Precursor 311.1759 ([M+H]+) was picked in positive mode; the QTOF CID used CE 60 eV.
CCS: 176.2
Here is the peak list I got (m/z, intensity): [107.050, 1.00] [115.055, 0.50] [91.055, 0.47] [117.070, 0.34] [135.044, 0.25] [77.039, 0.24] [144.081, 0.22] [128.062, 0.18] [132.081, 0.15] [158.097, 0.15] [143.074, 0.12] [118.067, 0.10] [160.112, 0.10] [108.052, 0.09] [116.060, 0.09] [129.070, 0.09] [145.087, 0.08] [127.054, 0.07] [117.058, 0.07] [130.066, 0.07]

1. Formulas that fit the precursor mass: C12H22N8S (-0.6 ppm), C19H22N2O2 (+1.6 ppm), C18H27ClO2 (-4.3 ppm), C12H19FN8O (+6.6 ppm), C15H28ClFO3 (-8.0 ppm); 25 CHNOPSFCl formulas within 10 ppm
2. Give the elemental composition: C19H22N2O2
3. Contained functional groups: carboxylic acid; secondary amine; tertiary amine; benzene ring; pyrrolidine
4. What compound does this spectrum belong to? 4-{[(1-methyl-2-phenylpyrrolidin-3-yl)amino]methyl}benzoic acid
5. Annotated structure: CN1CCC(NCc2ccc(C(=O)O)cc2)C1c1ccccc1
